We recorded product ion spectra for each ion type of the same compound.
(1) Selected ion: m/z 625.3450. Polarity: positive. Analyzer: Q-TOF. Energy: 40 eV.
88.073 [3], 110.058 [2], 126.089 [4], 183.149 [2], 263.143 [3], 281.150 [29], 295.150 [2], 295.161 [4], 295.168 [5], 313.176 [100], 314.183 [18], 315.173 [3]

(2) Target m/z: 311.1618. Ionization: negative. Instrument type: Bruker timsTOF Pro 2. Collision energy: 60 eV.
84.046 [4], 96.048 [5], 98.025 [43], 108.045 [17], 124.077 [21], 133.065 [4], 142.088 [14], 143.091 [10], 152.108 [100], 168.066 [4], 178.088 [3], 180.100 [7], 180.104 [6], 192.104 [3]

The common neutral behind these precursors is 312.1689 from 625.3450 as [2M+H]+; 312.1691 from 311.1618 as [M-H]-.
FORMULA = C15H24N2O5
FRAGMENTS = from the [M-H]- precursor, 152.108 C9H14NO-; 142.088 C7H12NO2-; 124.077 C7H10NO-; 108.045 C6H6NO-; 98.025 C4H4NO2-
SMILES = COCCN1CC(C(=O)NC2CCC(C(=O)O)CC2)CC1=O
